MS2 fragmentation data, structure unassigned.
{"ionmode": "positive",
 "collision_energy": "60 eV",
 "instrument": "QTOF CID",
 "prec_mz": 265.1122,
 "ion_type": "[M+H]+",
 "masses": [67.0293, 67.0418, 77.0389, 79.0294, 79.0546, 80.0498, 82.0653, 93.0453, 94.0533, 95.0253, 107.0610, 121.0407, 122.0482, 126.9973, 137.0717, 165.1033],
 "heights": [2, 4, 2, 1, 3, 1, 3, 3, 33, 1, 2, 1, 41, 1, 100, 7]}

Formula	C12H16N4OS
Smiles	CCn1nc(C(C)C)cc1C(=O)Nc1nccs1
